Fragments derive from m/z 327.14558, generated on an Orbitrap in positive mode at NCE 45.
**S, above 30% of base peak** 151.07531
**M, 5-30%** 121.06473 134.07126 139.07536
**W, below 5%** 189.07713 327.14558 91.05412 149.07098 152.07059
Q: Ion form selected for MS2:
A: [M+H]+
Q: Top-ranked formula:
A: C17H18N4O3
Q: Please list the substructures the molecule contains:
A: amide; methoxy; benzene ring; imidazole
Q: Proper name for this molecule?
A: N-[(2,4-dimethoxyphenyl)methyl]-2-methylimidazo[1,2-b]pyridazine-6-carboxamide
Q: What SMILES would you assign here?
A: COc1ccc(CNC(=O)c2ccc3nc(C)cn3n2)c(OC)c1
